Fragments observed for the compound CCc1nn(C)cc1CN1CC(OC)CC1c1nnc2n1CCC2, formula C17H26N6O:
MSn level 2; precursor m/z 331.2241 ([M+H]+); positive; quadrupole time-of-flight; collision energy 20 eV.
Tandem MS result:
dominant [> 30 %]: 222.1606 [C12H20N3O+] / 123.0919 [C7H11N2+]
intermediate [5–30 %]: 331.2253 [C17H27N6O+] / 232.1565
minor [≤ 5 %]: 221.1404 [C11H17N4O+]
